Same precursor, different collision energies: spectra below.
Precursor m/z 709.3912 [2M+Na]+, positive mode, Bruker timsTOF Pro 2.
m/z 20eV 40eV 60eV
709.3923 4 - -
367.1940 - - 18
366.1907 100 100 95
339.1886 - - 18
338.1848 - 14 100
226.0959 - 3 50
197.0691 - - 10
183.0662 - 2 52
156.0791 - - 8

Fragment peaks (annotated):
366.1907 C18H25N5NaO2+
Which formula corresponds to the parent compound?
C18H25N5O2
Best-matching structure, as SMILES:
C1CCCCC1C(O)Cn1nnc(CN(C)C(=O)c2ccccc2)n1
Which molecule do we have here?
N-{[2-(2-cyclohexyl-2-hydroxyethyl)-2H-1,2,3,4-tetrazol-5-yl]methyl}-N-methylbenzamide
